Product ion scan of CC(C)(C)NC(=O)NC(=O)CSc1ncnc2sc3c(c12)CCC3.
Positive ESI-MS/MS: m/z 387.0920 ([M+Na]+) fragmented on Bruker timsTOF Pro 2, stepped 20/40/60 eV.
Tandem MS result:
270.9976 999 C11H8N2NaOS2+
387.0938 749 C16H20N4NaO2S2+
249.0159 578 C11H9N2OS2+
221.0211 353 C10H9N2S2+
288.0241 114 C11H11N3NaOS2+
205.9972 76
173.0174 47
